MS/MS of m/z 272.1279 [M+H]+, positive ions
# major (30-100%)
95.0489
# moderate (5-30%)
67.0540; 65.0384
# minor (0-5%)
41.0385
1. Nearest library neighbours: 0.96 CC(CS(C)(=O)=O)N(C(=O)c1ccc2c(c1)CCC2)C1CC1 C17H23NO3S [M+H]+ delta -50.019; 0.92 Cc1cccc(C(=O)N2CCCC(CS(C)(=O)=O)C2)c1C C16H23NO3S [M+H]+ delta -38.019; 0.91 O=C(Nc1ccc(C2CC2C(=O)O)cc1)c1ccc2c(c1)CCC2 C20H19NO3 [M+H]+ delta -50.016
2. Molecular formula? C16H17NO3
3. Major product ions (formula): 95.0489 C6H7O+, 67.0540 C5H7+, 65.0384 C5H5+, 41.0385 C3H5+
4. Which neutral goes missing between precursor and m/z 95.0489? C10H11NO2
5. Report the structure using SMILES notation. OC(=O)c1cccc2c1CCN(Cc1occc1C)C2
6. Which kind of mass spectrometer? Orbitrap ID-X
7. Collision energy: NCE 60%
